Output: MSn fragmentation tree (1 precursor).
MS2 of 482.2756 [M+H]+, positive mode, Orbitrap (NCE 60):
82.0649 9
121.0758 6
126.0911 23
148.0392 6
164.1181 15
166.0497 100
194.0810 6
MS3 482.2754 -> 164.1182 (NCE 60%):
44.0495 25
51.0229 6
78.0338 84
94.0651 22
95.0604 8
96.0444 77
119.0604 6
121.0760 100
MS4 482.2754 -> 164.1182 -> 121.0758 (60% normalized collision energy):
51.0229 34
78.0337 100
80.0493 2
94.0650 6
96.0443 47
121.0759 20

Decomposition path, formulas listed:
C26H36N5O4+ -(C17H22N2O4)-> C9H14N3+ -(C2H5N)-> C7H9N2+
Formula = C26H35N5O4
Smiles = CCOC(=O)c1[nH]c(C)c(C(=O)N2CCC(CC(=O)N3CCN(c4ccccn4)CC3)CC2)c1C
